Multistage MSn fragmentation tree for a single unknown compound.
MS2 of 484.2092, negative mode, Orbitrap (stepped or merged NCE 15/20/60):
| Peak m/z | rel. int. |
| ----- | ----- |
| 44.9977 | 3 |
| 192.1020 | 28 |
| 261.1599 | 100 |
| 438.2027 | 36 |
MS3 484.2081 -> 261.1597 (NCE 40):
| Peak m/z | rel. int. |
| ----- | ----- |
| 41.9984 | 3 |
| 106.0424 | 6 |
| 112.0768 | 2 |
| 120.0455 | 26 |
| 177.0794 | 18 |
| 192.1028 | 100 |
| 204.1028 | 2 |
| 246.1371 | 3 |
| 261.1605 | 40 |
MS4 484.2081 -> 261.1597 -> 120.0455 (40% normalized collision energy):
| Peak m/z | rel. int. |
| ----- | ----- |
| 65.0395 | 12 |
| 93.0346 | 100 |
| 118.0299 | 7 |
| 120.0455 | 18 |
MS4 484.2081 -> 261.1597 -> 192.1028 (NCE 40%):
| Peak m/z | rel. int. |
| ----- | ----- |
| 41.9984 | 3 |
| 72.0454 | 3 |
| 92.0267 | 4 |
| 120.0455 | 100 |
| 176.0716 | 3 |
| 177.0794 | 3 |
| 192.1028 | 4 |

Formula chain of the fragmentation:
C25H30N3O7- -(C10H9NO5)-> C15H21N2O2- -(C8H15NO)-> C7H6NO-
C25H30N3O7- -(C10H9NO5)-> C15H21N2O2- -(C4H7N)-> C11H14NO2-
What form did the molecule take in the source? [M+HCOO]-. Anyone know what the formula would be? C24H29N3O5. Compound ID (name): N1-(2,3-DIHYDRO-1,4-BENZODIOXIN-6-YL)-N3-[(3-METHOXYPHENYL)METHYL]-3-METHYLPIPERIDINE-1,3-DICARBOXAMIDE. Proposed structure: c12ccc(NC(=O)N3CCCC(C)(C(=O)NCc4cccc(OC)c4)C3)cc1OCCO2.
